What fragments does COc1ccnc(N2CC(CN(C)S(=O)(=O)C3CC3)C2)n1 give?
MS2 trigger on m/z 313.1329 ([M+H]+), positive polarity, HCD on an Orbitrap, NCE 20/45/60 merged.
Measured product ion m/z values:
313.1332 100 C13H21N4O3S+
150.0657 53 C7H8N3O+
164.0815 46 C8H10N3O+
165.0894 23 C8H11N3O+
138.0658 15 C6H8N3O+
109.0392 11 C5H5N2O+
207.1239 2 C10H15N4O+
